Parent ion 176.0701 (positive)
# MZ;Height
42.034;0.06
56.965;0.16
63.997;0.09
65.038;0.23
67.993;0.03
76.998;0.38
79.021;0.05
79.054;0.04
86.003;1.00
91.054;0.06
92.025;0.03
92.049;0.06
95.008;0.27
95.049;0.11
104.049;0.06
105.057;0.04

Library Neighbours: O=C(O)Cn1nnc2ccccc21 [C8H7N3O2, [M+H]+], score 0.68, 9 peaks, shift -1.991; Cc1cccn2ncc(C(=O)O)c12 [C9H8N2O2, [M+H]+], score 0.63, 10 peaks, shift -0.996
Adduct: [M+H-H2O]+
Candidate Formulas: C8H13F2NS (-1.5 ppm), C5H12ClN5O (+1.8 ppm), C10H11NO3 (-2.6 ppm)
Formula: C10H11NO3
Smiles: c12cccc(C(=O)O)c1OCCN2C
Instrument: Orbitrap ID-X
Collision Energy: NCE 60%
